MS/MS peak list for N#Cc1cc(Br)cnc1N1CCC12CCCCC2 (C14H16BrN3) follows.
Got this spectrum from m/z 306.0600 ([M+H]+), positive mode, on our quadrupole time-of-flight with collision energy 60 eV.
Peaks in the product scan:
67.0546 <6> (C5H7+)
76.0189 <21>
77.0263 <12>
101.0137 <11> (C6HN2+)
103.0296 <16> (C6H3N2+)
104.0373 <32> (C6H4N2+)
105.9290 <5>
119.0485 <6> (C6H5N3+)
128.9339 <8>
131.0487 <12> (C7H5N3+)
153.9294 <10> (C5HBrN+)
155.9447 <100> (C5H3BrN+)
180.9397 <30> (C6H2BrN2+)
182.9555 <54> (C6H4BrN2+)
209.9668 <24> (C7H5BrN3+)
